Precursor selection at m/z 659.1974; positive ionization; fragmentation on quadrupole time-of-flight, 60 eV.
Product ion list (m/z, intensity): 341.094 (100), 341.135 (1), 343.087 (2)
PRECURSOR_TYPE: [2M+Na]+. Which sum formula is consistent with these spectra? C16H18N2O3S.
